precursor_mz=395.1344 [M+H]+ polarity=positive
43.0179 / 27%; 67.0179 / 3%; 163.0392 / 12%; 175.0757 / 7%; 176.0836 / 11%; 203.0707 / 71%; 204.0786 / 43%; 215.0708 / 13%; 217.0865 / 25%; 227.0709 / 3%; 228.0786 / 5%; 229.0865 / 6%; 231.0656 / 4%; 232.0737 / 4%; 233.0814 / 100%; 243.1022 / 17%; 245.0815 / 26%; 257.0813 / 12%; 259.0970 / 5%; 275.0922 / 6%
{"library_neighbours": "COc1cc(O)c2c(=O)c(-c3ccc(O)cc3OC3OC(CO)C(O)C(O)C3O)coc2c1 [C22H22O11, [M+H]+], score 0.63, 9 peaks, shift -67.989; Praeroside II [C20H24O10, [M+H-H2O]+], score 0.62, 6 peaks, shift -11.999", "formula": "C19H22O9", "fragments": "233.0814 C13H13O4+, 204.0786 C12H12O3+, 203.0707 C12H11O3+", "class": "Organic oxygen compounds > Organooxygen compounds > Carbohydrates and carbohydrate conjugates", "np_class": "Polyketides; Chromanes", "name": "Aloeresin B", "smiles": "C1(O)C(CO)OC(c2c(O)cc(C)c3c(=O)cc(CC(C)=O)oc23)C(O)C1O", "instrument": "Orbitrap ID-X", "collision_energy": "NCE 60"}
